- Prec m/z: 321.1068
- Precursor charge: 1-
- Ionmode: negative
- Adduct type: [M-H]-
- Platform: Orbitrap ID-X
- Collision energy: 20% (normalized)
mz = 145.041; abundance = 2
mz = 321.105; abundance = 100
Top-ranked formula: C19H18N2OS
Give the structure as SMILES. Cc1cc(C)c(-c2csc(NC(=O)c3ccccc3)n2)c(C)c1
Can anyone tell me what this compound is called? INH6
